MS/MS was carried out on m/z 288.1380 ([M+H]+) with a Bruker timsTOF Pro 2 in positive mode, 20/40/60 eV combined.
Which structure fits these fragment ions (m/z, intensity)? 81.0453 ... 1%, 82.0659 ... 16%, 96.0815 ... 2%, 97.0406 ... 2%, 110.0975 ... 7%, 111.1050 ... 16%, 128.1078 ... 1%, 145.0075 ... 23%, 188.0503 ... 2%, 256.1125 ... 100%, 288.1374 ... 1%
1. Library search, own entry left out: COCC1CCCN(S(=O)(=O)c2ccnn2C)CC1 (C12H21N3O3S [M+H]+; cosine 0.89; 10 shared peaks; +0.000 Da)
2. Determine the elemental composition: C12H21N3O3S
3. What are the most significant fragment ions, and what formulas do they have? 256.1125 C11H18N3O2S+, 145.0075 C4H5N2O2S+, 111.1050 C7H13N+, 110.0975 C7H12N+, 82.0659 C5H8N+
4. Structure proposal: COCC1CCCN(S(=O)(=O)c2cnn(C)c2)CC1
